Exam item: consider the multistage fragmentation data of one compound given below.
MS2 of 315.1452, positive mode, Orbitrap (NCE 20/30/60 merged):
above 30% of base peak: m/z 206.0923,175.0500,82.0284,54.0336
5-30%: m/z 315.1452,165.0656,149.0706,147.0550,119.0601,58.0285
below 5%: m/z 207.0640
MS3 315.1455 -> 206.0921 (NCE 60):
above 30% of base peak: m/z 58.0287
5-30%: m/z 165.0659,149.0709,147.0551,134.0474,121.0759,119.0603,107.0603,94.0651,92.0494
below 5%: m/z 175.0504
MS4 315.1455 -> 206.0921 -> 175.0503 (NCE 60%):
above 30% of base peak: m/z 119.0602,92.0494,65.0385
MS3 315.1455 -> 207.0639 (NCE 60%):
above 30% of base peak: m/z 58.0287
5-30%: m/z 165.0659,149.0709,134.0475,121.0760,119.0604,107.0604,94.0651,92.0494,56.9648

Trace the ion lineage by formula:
C16H19N4O3+ -(C6H7NO)-> C10H12N3O2+ -(CH5N)-> C9H7N2O2+
Adduct: [M+H]+
Formula: C16H18N4O3
Smiles: CCc1nocc1CN(C)C(=O)c1ccc2[nH]c(=O)n(C)c2c1
Name: N-[(3-ethyl-1,2-oxazol-4-yl)methyl]-N,3-dimethyl-2-oxo-2,3-dihydro-1H-1,3-benzodiazole-5-carboxamide
